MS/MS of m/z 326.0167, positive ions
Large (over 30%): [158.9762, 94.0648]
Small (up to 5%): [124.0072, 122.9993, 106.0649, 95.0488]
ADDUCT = [M+H]+
FORMULA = C15H13Cl2NOS
FRAGMENTS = 158.9762 C7H5Cl2+, 122.9993 C7H4Cl+, 94.0648 C6H8N+
RDBE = 9
SMILES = O=C(CSCc1c(Cl)cccc1Cl)Nc1ccccc1
INSTRUMENT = Orbitrap ID-X
COLLISION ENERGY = 60% (normalized)
